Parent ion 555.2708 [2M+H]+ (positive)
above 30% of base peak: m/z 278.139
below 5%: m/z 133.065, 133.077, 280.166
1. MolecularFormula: C15H19NO4
2. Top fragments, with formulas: 278.139 C15H20NO4+
3. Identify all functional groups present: carboxylic acid; amide; alcohol; benzene ring; piperidine
4. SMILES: Cc1ccc(C(=O)N2CCC(O)(C(=O)O)CC2)cc1C
5. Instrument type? Bruker timsTOF Pro 2
6. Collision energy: 20 eV
7. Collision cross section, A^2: 237.6
